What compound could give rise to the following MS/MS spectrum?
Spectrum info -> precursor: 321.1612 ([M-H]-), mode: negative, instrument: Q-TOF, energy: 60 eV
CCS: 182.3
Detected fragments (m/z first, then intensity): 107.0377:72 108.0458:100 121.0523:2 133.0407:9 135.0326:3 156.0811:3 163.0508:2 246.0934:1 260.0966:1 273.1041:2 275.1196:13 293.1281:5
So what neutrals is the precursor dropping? C2H4 (ethylene) to 293.1281
Assigned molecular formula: C20H22N2O2
Structure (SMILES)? Cc1cncc(C(=O)N2CC(c3ccccc3)C3(CCC3)C2)c1O
